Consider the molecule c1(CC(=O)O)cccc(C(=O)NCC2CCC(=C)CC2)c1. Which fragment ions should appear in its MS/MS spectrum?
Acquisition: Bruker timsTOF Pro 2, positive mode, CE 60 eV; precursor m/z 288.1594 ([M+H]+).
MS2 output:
# m/z | Abundance | Annotation
67.0551 | 0.04 | C5H7+
77.0391 | 1.00 | C6H5+
79.0547 | 0.88 | C6H7+
81.0706 | 0.06 | C6H9+
89.0391 | 0.72 | C7H5+
91.0549 | 0.11 | C7H7+
106.0654 | 0.02 | C7H8N+
107.0496 | 0.19 | C7H7O+
117.0337 | 0.04 | C8H5O+
134.0602 | 0.05 | C8H8NO+
135.0445 | 0.14 | C8H7O2+
163.0423 | 0.13 | 
